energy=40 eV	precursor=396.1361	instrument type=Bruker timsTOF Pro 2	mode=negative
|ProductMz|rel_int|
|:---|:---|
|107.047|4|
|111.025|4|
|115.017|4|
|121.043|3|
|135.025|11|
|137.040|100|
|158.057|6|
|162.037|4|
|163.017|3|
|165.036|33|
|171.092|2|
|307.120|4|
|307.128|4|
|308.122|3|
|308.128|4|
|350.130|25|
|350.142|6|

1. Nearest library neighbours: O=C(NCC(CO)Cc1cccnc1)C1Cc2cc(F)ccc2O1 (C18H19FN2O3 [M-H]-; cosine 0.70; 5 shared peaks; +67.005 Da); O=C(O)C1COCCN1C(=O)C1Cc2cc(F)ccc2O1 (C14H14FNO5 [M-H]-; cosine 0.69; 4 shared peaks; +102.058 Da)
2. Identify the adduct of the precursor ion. [M+HCOO]-
3. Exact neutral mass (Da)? 351.1383
4. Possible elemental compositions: C20H18FN3O2 (-1.2 ppm), C16H27Cl2NO3 (+3.1 ppm), C14H24Cl2FN5 (-3.9 ppm); 62 CHNOPSFCl formulas within 10 ppm
5. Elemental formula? C20H18FN3O2
6. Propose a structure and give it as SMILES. O=C(NCc1cccc(Cn2cccn2)c1)C1Cc2cc(F)ccc2O1
